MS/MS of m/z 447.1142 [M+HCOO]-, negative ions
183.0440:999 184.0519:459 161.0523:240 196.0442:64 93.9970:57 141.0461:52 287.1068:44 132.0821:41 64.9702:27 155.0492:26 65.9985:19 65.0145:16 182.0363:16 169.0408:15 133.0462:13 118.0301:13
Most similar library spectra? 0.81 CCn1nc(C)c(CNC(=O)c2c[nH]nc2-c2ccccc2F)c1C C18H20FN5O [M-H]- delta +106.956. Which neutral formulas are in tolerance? C19H19FN4O3S (-0.5 ppm), C20H25Cl2FO3 (-1.2 ppm), C14H22F3N2O6P (-1.9 ppm), C13H22Cl2F2N6O2 (+2.6 ppm); 90 CHNOPSFCl formulas within 5 ppm. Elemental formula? C19H19FN4O3S. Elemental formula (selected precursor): C20H20FN4O5S-. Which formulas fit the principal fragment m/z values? 196.0442 C9H10NO2S-; 184.0519 C10H6N3O-; 161.0523 C9H6FN2-; 141.0461 C9H5N2-; 93.9970 CH4NO2S-. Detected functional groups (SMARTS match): amide, sulfonamide, benzene ring, pyrazole, aryl fluoride. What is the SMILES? CNS(=O)(=O)c1cccc(C(C)NC(=O)c2cn[nH]c2-c2ccccc2F)c1. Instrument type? Orbitrap ID-X. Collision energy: NCE 60%.
